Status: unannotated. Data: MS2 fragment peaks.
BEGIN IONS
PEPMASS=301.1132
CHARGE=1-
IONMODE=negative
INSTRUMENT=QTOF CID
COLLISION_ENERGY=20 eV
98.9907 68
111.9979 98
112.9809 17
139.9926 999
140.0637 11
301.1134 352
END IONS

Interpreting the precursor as [M-H]- gives M = 301.1132 + 1.0073, i.e. 302.1205 Da.
Elemental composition C15H18N4OS (+1.1 ppm, RDBE 9), picked from 39 formulas within 10 ppm.
Fragments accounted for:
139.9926 C4H2N3OS-, loss of C11H15N
111.9979 C3H2N3S-, loss of C12H15NO
98.9907 C4H3OS-, loss of C11H14N4
Substructures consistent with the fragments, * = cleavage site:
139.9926 *C(=O)CSc1nnc[nH]1
111.9979 *CSc1nnc[nH]1
Taken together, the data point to 1-[3-(2-methylphenyl)pyrrolidin-1-yl]-2-(4H-1,2,4-triazol-3-ylsulfanyl)ethan-1-one (C15H18N4OS; Cc1ccccc1C1CCN(C(=O)CSc2nnc[nH]2)C1).
